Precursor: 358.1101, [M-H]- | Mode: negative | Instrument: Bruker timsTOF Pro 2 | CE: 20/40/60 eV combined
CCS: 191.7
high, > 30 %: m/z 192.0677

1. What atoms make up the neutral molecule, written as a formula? C19H18FNO5
2. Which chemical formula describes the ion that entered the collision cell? C19H17FNO5-
3. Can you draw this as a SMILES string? N(CC(C(=O)O)c1ccc(F)cc1)C(=O)c1ccc2c(c1)OCCCO2
4. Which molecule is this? 3-[(3,4-dihydro-2H-1,5-benzodioxepin-7-yl)formamido]-2-(4-fluorophenyl)propanoic acid
